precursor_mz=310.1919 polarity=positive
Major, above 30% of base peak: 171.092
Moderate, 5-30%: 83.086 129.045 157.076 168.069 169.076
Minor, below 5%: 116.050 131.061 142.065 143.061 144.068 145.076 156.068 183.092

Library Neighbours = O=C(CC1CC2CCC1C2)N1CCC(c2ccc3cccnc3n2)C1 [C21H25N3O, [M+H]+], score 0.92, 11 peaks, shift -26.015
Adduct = [M+H]+
Neutral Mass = 309.1841
Candidate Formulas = C19H23N3O (+1.7 ppm), C18H28ClNO (-4.3 ppm), C13H25F2N3O3 (-5.7 ppm), C12H28N3O4P (+9.3 ppm); 16 CHNOPSFCl formulas within 10 ppm
Formula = C19H23N3O
Fragments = 171.092 C11H11N2+, 169.076 C11H9N2+, 168.069 C11H8N2+, 157.076 C10H9N2+, 129.045 C8H5N2+
Rdbe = 10
Smiles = C=C(C)CC(C)C(=O)N1CCC(c2ccc3cccnc3n2)C1
Instrument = Bruker timsTOF Pro 2
Collision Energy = 60 eV
Ccs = 169.2
